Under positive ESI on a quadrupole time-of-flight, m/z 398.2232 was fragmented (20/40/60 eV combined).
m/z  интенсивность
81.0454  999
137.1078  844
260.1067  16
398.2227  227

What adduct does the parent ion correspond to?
[M+H]+
Formulas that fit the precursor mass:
C15H30ClF2N7O (-2.3 ppm), C18H31N5O3S (+2.9 ppm), C18H31F4N3S (-3.9 ppm); 53 CHNOPSFCl formulas within 10 ppm
Which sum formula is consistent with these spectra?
C18H31N5O3S
Product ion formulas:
137.1078 C8H13N2+, 81.0454 C4H5N2+
Present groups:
amide; sulfone; tertiary amine; piperazine; pyrazole
Elucidated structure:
C1CS(=O)(=O)CC1NC(=O)CN1CCN(Cc2cnn(C(C)(C)C)c2)CC1
